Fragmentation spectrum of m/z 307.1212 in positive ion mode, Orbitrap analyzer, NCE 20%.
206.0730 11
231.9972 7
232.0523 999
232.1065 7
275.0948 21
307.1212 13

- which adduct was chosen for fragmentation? [M+H]+
- Which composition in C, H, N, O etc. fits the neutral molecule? C16H19ClN2O2
- Assign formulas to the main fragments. 232.0523 C13H11ClNO+
- Rings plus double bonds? 8
- Substructures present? amide, methoxy, benzene ring, aryl chloride
- Annotation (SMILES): CCn1cc(-c2ccc(Cl)cc2)cc1C(=O)NCCOC
